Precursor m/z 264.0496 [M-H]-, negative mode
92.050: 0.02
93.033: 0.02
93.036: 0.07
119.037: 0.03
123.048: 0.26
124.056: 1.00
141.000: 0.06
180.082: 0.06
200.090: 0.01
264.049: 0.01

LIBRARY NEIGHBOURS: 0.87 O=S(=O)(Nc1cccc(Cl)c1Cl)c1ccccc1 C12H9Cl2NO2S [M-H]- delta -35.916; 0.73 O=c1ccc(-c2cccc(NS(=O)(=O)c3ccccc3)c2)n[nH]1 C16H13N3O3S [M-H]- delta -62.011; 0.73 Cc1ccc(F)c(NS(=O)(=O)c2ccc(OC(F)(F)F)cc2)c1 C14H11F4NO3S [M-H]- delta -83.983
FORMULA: C13H12FNO2S
FRAGMENTS: 141.000 C6H5O2S-, 124.056 C7H7FN-
SMILES: Cc1ccc(NS(=O)(=O)c2ccccc2)c(F)c1
INSTRUMENT: Bruker timsTOF Pro 2
COLLISION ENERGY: 40 eV
CCS: 157.2
